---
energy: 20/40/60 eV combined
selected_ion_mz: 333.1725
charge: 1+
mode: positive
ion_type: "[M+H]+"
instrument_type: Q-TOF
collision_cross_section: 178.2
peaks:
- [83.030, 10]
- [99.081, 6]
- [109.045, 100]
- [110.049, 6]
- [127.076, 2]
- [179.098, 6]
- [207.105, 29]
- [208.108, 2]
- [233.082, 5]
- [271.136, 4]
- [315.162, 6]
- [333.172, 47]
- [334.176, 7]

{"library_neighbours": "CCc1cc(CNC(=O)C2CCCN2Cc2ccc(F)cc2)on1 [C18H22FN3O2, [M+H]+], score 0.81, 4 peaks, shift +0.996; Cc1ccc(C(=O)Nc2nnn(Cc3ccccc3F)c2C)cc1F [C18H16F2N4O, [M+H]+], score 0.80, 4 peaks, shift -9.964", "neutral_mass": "332.1649", "formula": "C17H21FN4O2", "groups": "amide, benzene ring, aryl fluoride", "smiles": "Cc1c(NC(=O)C2CCCOC2C)nnn1Cc1ccccc1F"}
